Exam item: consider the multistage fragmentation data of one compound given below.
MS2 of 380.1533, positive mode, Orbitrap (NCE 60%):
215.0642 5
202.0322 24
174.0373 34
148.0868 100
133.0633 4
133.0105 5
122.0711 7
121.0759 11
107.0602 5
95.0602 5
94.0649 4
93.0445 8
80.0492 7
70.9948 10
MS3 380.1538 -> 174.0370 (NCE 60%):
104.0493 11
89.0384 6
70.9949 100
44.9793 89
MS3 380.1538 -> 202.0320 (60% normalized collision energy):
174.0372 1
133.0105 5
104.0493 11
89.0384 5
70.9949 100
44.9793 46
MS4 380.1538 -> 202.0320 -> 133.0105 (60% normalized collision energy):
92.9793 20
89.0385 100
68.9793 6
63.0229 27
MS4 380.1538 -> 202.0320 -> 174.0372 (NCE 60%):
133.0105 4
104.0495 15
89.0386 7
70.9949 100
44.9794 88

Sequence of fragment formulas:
C20H22N5OS+ -(C10H14N4O)-> C10H8NS+
C20H22N5OS+ -(C9H14N4)-> C11H8NOS+ -(CO)-> C10H8NS+
Question: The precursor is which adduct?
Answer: [M+H]+
Question: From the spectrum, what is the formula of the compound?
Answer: C20H21N5OS
Question: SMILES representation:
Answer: n1c(-c2ccccc2)sc(C(=O)N(C)C2CN(c3ccc(C)nn3)C2)c1C
